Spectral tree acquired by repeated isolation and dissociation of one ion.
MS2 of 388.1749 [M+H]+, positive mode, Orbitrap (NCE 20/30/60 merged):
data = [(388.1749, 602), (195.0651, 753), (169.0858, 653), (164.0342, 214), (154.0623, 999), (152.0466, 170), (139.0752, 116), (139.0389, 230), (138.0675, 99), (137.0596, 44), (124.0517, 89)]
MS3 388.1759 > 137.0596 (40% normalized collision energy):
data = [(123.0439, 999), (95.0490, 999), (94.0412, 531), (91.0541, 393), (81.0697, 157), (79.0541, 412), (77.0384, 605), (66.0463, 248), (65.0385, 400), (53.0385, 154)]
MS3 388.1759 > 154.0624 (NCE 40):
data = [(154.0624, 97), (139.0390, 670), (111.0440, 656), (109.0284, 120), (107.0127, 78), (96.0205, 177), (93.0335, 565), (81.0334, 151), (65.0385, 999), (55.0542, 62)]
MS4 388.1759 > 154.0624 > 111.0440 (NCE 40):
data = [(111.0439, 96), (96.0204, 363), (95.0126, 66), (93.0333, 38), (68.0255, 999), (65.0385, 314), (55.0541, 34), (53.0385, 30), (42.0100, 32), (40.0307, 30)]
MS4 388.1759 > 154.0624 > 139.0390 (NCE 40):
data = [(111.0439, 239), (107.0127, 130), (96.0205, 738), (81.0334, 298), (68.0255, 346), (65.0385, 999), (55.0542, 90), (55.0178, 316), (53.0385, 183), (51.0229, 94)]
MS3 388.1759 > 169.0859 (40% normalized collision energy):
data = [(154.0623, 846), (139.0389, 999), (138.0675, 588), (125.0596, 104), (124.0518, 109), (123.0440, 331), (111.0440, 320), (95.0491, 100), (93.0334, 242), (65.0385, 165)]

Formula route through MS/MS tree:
C21H26NO6+ -(C13H17NO4)-> C8H9O2+
C21H26NO6+ -(C13H16NO3)-> C8H10O3+ -(C2H3O)-> C6H7O2+
C21H26NO6+ -(C13H16NO3)-> C8H10O3+ -(CH3)-> C7H7O3+
C21H26NO6+ -(C12H13NO3)-> C9H13O3+
1. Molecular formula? C21H25NO6
2. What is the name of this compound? Isobutyl 4-(3,4,5-trimethoxybenzamido)benzoate
3. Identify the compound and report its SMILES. c1c(C(=O)Nc2ccc(C(=O)OCC(C)C)cc2)cc(OC)c(OC)c1OC
